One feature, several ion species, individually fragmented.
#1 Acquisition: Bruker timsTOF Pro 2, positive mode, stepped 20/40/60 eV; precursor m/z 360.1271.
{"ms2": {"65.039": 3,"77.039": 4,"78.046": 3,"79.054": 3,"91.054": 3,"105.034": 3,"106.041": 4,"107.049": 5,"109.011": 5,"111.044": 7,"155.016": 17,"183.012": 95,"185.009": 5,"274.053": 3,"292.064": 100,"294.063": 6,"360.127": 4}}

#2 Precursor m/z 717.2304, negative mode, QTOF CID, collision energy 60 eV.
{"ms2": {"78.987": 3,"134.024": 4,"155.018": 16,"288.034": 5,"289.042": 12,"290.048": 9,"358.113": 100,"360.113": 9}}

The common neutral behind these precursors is 359.1198 from 360.1271 as [M+H]+, 359.1188 from 717.2304 as [2M-H]-.
- Empirical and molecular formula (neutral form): C19H21NO4S
- Which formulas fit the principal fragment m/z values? from the [M+H]+ precursor, 292.064 C14H14NO4S+, 183.012 C8H7O3S+, 155.016 C7H7O2S+, 109.011 C6H5S+, 107.049 C7H7O+
- Structure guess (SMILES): CS(=O)(=O)c1cccc(C(=O)Nc2cccc(OC3CCCC3)c2)c1
